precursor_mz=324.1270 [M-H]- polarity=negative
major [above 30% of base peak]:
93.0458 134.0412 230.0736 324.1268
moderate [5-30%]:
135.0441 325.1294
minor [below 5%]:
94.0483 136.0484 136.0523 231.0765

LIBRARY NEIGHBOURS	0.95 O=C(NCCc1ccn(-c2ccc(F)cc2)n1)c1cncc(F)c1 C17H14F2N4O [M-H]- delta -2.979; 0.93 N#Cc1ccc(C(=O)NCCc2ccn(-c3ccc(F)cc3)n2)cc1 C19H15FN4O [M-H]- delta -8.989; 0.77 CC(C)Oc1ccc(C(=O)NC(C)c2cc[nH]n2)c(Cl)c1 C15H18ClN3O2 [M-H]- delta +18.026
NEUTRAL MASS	325.1339
FORMULA	C17H16FN5O
FRAGMENTS	230.0736 C12H9FN3O-; 93.0458 C5H5N2-
SMILES	Cc1nnccc1C(=O)NCCc1ccn(-c2ccc(F)cc2)n1
INSTRUMENT	Bruker timsTOF Pro 2
COLLISION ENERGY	20 eV
CCS	184.8
